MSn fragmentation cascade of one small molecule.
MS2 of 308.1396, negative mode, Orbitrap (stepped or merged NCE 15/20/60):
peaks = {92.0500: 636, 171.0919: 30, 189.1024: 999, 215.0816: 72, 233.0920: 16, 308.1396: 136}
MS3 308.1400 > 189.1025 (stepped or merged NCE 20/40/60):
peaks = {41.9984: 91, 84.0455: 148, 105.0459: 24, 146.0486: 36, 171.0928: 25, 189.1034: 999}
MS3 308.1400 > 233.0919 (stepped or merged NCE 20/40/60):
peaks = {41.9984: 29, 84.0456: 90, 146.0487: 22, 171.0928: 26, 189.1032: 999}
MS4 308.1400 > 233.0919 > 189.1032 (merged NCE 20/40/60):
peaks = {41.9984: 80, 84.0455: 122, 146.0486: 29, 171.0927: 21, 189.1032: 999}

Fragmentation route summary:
C18H18N3O2- -(C7H5NO)-> C11H13N2O-
ADDUCT: [M-H]-
FORMULA: C18H19N3O2
SMILES: Cc1ccc(NC(=O)Nc2ccccc2)cc1N1CCCC1=O
